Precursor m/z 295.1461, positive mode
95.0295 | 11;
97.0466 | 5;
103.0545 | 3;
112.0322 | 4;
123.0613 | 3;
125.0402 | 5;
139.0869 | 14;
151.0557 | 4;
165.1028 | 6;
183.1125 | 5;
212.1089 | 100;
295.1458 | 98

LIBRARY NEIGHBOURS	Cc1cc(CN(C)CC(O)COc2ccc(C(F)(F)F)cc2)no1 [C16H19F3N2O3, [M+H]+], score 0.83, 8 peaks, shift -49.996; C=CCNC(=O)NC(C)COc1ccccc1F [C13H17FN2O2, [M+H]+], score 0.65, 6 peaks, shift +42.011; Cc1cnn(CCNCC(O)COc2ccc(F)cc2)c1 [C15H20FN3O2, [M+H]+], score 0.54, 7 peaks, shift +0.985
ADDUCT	[M+H]+
FORMULA	C15H19FN2O3
FRAGMENTS	212.1089 C11H15FNO2+; 183.1125 C9H15N2O2+; 165.1028 C9H13N2O+; 151.0557 C9H8FO+; 139.0869 C7H11N2O+; 125.0402 C7H6FO+; 97.0466 C6H6F+; 95.0295 C6H4F+
SMILES	c1(OCC(O)CN(C)Cc2cc(C)on2)ccc(F)cc1
INSTRUMENT	Bruker timsTOF Pro 2
COLLISION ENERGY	stepped 20/40/60 eV
CCS	167.9
